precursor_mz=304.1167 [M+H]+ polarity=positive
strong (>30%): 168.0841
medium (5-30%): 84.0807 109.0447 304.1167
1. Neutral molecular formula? C17H18FNOS
2. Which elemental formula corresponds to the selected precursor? C17H19FNOS+
3. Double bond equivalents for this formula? 9
4. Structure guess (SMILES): O=C(Cc1ccc(F)cc1)N1CCC(c2ccsc2)CC1
5. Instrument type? Orbitrap ID-X
6. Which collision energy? NCE 30%
